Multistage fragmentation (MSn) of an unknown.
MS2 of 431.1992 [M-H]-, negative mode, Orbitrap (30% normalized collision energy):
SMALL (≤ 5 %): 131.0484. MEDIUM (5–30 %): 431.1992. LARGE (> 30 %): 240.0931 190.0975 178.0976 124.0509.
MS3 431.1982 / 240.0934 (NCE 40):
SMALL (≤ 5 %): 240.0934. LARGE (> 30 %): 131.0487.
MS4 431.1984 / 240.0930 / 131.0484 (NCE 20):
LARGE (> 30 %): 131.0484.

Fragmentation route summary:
C24H24FN6O-, minus C10H13N3O gives C14H11FN3-, minus C7H6F gives C7H5N3-
Question: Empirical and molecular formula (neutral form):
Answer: C24H25FN6O
Question: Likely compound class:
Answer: Benzimidazoles
Question: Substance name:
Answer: Mizolastine
Question: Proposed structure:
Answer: CN(c1nccc(=O)[nH]1)C1CCN(c2nc3ccccc3n2Cc2ccc(F)cc2)CC1
